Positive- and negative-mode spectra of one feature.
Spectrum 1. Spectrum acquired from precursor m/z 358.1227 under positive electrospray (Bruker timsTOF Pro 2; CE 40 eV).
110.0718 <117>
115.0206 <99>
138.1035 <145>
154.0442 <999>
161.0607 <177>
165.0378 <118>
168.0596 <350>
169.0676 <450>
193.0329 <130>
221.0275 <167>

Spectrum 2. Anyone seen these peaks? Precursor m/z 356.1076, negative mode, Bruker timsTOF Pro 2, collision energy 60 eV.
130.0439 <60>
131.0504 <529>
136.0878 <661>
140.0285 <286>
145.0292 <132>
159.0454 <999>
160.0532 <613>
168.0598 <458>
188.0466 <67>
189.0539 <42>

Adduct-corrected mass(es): 357.1154 from 358.1227 as [M+H]+; 357.1149 from 356.1076 as [M-H]-.
From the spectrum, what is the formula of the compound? C18H19N3O3S
Fragment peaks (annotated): from the [M-H]- precursor, 168.0598 C7H10N3S-; 159.0454 C10H7O2-; 140.0285 C5H6N3S-; 136.0878 C7H10N3-; 131.0504 C9H7O-
What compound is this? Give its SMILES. CCn1c(SCc2cc(=O)oc3c(C)c(O)ccc23)nnc1C1CC1
